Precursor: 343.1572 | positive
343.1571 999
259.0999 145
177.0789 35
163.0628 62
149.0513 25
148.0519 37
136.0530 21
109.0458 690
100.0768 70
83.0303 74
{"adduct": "[M+H]+", "formula": "C18H19FN4O2", "smiles": "Cc1noc2ncnc(N(Cc3cccc(F)c3)CC3CCCO3)c12", "instrument": "Bruker timsTOF Pro 2", "collision_energy": "20/40/60 eV combined", "ccs": "180.5"}
